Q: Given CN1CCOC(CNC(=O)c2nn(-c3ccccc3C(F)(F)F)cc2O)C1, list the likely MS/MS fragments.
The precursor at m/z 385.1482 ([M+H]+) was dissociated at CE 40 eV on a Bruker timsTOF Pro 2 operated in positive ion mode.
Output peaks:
above 30% of base peak: 114.092, 255.038 | 5-30%: 86.097, 131.118, 237.047, 257.054 | below 5%: 88.076, 268.070
